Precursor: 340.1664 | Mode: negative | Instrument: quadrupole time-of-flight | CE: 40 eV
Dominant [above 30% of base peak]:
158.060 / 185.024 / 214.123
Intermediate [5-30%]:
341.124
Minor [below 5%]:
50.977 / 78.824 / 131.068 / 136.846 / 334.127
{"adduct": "[M-H]-", "formula": "C19H23N3O3", "fragments": "214.123 C14H16NO-, 158.060 C10H8NO-", "smiles": "Cc1cccc(C2CCCCN2C(=O)Cn2cc(C(=O)O)cn2)c1C"}
